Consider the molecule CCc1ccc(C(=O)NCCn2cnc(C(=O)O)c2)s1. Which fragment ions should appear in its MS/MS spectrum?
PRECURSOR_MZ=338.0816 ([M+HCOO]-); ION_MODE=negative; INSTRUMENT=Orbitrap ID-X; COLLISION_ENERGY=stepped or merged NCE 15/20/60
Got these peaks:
m/z: 41.998 | I: 2 "CNO-"
m/z: 44.998 | I: 10 "CHO2-"
m/z: 67.030 | I: 58 "C3H3N2-"
m/z: 111.019 | I: 58 "C4H3N2O2-"
m/z: 248.086 | I: 5 "C12H14N3OS-"
m/z: 292.076 | I: 100 "C13H14N3O3S-"
